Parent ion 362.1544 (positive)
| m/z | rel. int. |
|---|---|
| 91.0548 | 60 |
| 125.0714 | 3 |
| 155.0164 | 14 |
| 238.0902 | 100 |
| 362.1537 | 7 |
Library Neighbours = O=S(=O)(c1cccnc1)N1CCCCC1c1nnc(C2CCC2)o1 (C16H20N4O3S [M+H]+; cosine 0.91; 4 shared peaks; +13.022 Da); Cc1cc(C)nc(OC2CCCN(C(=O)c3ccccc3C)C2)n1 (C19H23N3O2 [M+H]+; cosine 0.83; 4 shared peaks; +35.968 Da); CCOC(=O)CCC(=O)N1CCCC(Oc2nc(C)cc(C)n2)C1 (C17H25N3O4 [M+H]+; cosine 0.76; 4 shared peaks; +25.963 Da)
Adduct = [M+H]+
Candidate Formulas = C15H22ClF2N5O (-2.7 ppm), C18H23N3O3S (+3.1 ppm), C16H20FN7S (-3.8 ppm), C15H21F2N3O5 (+6.1 ppm), C17H22F3NO4 (-8.2 ppm); 76 CHNOPSFCl formulas within 10 ppm
Formula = C18H23N3O3S
Fragments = 238.0902 C12H16NO2S+; 155.0164 C7H7O2S+; 91.0548 C7H7+
Smiles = Cc1cccc(S(=O)(=O)N2CCCCC2c2nnc(C3CCC3)o2)c1
Instrument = Bruker timsTOF Pro 2
Collision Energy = stepped 20/40/60 eV
Ccs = 187.1
